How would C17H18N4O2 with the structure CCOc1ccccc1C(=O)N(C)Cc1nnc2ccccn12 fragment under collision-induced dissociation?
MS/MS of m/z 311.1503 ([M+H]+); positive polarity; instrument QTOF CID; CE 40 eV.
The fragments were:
m=77.0384 h=4
m=78.0340 h=5
m=91.0542 h=7
m=93.0341 h=6
m=93.0701 h=10
m=103.0542 h=13
m=117.0454 h=10
m=121.0289 h=69
m=121.0652 h=100
m=131.0496 h=27
m=132.0560 h=40
m=145.0399 h=2
m=147.0551 h=2
m=149.0603 h=50
m=158.0719 h=4
m=244.0704 h=57
Collision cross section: 171.2
